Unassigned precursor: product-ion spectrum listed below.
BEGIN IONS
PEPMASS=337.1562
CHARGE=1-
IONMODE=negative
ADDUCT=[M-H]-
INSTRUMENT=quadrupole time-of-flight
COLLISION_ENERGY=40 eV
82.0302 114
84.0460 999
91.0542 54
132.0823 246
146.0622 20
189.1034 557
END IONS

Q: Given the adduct [M-H]-, what is the neutral mass? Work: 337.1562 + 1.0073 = 338.1635 Da.
Elemental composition C20H22N2O3 (+1.3 ppm, RDBE 11), picked from 45 formulas within 10 ppm.
So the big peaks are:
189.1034 C11H13N2O-, loss of C9H8O2
132.0823 C9H10N-, loss of C11H11NO3
91.0542 C7H7-, loss of C13H14N2O3
84.0460 C4H6NO-, loss of C16H15NO2
82.0302 C4H4NO-, loss of C16H17NO2
The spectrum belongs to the C20H22N2O3 compound Cc1ccc(CN2CCC(NCc3ccc(C(=O)O)cc3)C2=O)cc1.
